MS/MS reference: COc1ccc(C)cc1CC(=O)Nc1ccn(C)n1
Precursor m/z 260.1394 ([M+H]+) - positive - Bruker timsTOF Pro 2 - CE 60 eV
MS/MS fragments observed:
# +++ (>30%)
77.039 [C6H5+] 79.055 [C6H7+] 103.055 [C8H7+] 105.070 [C8H9+]
# ++ (5-30%)
81.045 [C4H5N2+] 83.048 91.055 [C7H7+] 98.072 [C4H8N3+]
CCS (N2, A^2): 160.6
